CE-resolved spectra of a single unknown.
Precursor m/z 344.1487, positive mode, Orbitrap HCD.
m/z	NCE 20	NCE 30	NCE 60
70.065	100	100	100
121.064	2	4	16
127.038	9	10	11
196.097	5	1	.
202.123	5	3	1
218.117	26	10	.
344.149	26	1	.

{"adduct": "[M+H]+", "fragments": "218.117 C13H16NO2+; 127.038 C6H7O3+; 121.064 C8H9O+; 70.065 C4H8N+", "formula": "C19H21NO5", "smiles": "COc1cccc(CC(=O)N2CCC(Oc3cc(C)oc(=O)c3)C2)c1"}
